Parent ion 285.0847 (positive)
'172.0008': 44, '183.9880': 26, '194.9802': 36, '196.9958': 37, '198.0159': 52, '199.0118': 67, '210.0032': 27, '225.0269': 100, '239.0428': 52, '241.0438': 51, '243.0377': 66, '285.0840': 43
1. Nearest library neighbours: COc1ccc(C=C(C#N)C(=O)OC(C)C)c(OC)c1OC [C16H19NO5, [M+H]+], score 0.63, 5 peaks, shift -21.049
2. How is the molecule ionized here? [M+H]+
3. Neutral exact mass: 284.0766
4. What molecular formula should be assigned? C11H16N4OS2
5. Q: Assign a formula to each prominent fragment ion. 243.0377 C8H11N4OS2+; 239.0428 C9H11N4S2+; 225.0269 C8H9N4S2+; 199.0118 C6H7N4S2+; 196.9958 C6H5N4S2+; 194.9802 C6H3N4S2+
6. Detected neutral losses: C3H6 (propene) to 243.0377
7. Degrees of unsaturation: 6
8. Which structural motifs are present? alcohol; thioether; thiazole; pyrimidine
9. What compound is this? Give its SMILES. CCCN(CCO)c1ncnc2nc(SC)sc12
10. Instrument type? Bruker timsTOF Pro 2
11. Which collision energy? 40 eV
12. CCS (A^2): 161.5
